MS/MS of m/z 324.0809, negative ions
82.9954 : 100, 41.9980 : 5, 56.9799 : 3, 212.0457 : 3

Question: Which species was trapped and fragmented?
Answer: [M-H]-
Question: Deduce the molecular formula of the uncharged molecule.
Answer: C17H15N3O2S
Question: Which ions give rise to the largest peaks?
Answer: 82.9954 C4H3S-, 41.9980 CNO-
Question: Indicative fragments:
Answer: 41.9980 = cyanate
Question: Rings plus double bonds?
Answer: 12
Question: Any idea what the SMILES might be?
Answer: CCOc1ccc(-c2cccc(NC(=O)c3cccs3)c2)nn1
Question: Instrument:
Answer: Orbitrap ID-X
Question: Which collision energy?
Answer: 60% (normalized)
